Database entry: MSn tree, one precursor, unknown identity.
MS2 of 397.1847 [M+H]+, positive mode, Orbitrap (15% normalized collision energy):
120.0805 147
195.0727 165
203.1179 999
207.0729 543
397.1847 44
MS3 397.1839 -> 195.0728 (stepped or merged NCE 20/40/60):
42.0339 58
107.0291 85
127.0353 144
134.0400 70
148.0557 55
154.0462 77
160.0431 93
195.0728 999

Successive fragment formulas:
C22H23F2N4O+ -(C12H14N2O)-> C10H9F2N2+
Predicted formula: C22H22F2N4O. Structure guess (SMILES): Cn1cc(CNc2cccc(CN3CCCC3=O)c2)c(-c2cc(F)ccc2F)n1.
